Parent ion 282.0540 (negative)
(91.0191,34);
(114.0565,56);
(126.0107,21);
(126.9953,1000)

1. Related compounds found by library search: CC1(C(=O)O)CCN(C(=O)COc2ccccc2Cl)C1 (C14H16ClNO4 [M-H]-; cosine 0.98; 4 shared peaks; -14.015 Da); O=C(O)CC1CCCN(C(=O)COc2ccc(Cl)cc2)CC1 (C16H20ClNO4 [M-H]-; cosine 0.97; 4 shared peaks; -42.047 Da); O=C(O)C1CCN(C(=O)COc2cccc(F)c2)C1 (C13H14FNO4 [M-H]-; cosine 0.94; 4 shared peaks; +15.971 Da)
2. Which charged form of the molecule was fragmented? [M-H]-
3. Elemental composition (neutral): C13H14ClNO4
4. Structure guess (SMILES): O=C(O)C1CCN(C(=O)COc2ccccc2Cl)C1
5. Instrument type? Bruker timsTOF Pro 2
6. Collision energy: 60 eV
7. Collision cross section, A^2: 165.2
